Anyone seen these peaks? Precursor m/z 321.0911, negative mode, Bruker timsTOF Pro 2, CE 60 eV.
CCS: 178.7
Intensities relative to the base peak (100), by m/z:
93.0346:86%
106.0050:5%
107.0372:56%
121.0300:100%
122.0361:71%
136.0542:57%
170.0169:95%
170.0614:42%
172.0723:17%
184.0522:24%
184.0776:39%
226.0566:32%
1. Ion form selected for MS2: [M-H]-
2. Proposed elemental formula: C15H18N2O4S
3. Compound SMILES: COc1cc(CNc2ccc(S(N)(=O)=O)cc2)cc(OC)c1
